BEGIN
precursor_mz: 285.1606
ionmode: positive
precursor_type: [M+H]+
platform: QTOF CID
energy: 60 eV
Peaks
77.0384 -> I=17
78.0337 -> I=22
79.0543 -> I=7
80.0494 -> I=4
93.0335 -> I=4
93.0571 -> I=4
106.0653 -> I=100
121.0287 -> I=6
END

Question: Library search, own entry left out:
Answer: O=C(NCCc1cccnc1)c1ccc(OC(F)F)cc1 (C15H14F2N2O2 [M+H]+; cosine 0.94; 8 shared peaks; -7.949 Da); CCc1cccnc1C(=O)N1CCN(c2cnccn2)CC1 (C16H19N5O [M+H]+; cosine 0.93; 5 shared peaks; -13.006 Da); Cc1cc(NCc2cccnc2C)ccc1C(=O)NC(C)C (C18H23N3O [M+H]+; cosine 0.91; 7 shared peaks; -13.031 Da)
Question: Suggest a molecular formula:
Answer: C17H20N2O2
Question: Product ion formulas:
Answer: 121.0287 C7H5O2+; 106.0653 C7H8N+; 79.0543 C6H7+; 78.0337 C5H4N+; 77.0384 C6H5+
Question: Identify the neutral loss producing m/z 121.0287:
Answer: C10H16N2
Question: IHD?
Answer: 9
Question: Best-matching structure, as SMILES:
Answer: CC(C)Oc1ccc(C(=O)NCCc2cccnc2)cc1
